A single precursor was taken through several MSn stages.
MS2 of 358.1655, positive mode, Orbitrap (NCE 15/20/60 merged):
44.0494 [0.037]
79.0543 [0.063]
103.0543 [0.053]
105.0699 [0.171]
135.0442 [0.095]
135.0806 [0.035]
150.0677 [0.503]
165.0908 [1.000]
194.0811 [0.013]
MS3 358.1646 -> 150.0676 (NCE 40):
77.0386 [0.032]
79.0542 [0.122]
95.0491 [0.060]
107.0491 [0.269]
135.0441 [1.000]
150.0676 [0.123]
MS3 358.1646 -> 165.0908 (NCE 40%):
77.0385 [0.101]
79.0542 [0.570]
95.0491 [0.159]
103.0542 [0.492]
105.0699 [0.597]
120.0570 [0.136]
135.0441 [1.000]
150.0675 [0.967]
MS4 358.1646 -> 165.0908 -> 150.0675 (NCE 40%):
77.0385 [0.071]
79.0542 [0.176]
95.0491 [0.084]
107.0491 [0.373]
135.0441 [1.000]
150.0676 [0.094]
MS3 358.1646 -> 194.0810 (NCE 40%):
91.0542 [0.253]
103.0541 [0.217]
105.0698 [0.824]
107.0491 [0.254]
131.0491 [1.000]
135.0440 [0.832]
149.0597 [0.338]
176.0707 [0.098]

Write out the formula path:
C20H24NO5+ -(C11H14NO3)-> C9H10O2+
C20H24NO5+ -(C10H11NO3)-> C10H13O2+ -(CH3)-> C9H10O2+
C20H24NO5+ -(C10H12O2)-> C10H12NO3+
Q: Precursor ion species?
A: [M+H]+
Q: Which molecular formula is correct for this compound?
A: C20H23NO5
Q: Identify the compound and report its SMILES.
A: COc1ccc(OC)c(C(C)NC(=O)CCc2ccc(C(=O)O)cc2)c1
Q: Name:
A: 4-(2-{[1-(2,5-dimethoxyphenyl)ethyl]carbamoyl}ethyl)benzoic acid
